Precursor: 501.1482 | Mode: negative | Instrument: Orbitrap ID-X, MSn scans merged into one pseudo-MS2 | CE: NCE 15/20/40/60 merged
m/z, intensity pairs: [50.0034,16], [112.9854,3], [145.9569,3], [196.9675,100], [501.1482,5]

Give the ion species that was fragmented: [M-H]-
Monoisotopic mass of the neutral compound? 502.1538
Based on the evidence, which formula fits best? C25H28Cl2N4O3
2D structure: CCCC(NC(=O)C(C#N)=Cc1nc(Cl)ccc1Cl)c1ccc(OCCN2CCOCC2)cc1
